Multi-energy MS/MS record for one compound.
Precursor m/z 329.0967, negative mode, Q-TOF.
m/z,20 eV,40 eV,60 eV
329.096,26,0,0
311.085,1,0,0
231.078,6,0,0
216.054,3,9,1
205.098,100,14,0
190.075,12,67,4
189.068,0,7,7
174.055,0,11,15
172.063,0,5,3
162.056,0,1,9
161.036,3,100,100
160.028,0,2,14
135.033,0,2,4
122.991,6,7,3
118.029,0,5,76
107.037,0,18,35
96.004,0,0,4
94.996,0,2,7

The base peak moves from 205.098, C11H13N2O2-, at the lowest energy to 161.036, C8H5N2O2-, at the highest.
adduct	[M-H]-
fragments	205.098 C11H13N2O2-; 190.075 C10H10N2O2-; 174.055 C10H8NO2-; 161.036 C8H5N2O2-; 118.029 C7H4NO-
formula	C17H18N2O3S
smiles	COc1ccc(NC(=O)Cc2cccs2)c(C(=O)NC2CC2)c1
name	N-cyclopropyl-5-methoxy-2-[2-(thiophen-2-yl)acetamido]benzamide
